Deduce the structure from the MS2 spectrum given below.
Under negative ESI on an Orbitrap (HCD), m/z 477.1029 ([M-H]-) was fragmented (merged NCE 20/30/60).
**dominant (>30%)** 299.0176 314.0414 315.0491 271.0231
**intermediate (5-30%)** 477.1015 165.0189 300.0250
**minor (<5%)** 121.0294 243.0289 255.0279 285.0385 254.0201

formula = C22H22O12
rdbe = 12
class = Flavonoids / Flavonoid glycosides
name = Rhamnetin 3-O-
smiles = COc1cc(O)c2c(=O)c(OC3OC(CO)C(O)C(O)C3O)c(-c3ccc(O)c(O)c3)oc2c1
